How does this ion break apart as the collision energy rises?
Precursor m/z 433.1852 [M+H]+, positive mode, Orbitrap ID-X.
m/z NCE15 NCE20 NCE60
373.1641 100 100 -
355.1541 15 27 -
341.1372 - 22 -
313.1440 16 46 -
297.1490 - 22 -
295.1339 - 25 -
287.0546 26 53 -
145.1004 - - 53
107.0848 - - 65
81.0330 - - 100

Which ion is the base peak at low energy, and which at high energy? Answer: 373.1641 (C21H25O6+) and 81.0330 (C5H5O+), respectively.
FORMULA	C23H28O8
CLASS	Lipids and lipid-like molecules > Prenol lipids
NP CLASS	Terpenoids; Diterpenoids
SMILES	COC(=O)C1CC(OC(C)=O)C(=O)C2C1(C)CCC1C(=O)OC(c3ccoc3)CC12C
NAME	Salvinorin A
